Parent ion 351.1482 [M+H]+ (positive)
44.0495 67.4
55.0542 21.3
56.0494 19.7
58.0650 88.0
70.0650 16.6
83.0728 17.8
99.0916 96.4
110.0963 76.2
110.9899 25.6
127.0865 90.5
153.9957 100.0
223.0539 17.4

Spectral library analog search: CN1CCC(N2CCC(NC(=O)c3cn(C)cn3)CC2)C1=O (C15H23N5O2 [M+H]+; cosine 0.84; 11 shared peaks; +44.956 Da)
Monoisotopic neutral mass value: 350.1413
Formula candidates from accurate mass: C13H26ClF3N2OS (+0.8 ppm), C16H22N4O3S (-1.0 ppm), C10H21F3N4O6 (-1.1 ppm), C14H16F2N8O (-1.7 ppm), C18H23ClN2O3 (+3.4 ppm); 34 CHNOPSFCl formulas within 5 ppm
Anyone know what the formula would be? C16H22N4O3S
Best-matching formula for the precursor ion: C16H23N4O3S+
Fingerprint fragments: 70.0650 = pyrrolinium (proline/pyrrolidine immonium)
Double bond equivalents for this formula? 8
Propose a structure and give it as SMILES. CN1CCC(N2CCC(NC(=O)c3ccc(C(N)=O)s3)CC2)C1=O
Which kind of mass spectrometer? Orbitrap ID-X
Collision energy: NCE 60
